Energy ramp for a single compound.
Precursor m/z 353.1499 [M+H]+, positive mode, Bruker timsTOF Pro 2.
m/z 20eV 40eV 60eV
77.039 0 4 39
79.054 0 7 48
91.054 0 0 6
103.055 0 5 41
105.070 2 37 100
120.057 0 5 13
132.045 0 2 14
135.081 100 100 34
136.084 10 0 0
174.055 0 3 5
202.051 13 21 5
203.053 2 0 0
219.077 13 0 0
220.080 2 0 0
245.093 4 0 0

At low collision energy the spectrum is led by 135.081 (C9H11O+); at high energy, 105.070 (C8H9+) takes over.
Fragment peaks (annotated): 219.077 C11H11N2O3+, 202.051 C11H8NO3+, 135.081 C9H11O+, 132.045 C8H6NO+, 120.057 C8H8O+, 105.070 C8H9+, 103.055 C8H7+, 79.054 C6H7+
Which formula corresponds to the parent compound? C20H20N2O4
Connectivity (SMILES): COc1ccccc1C(C)NC(=O)c1cccc(N2C(=O)CCC2=O)c1
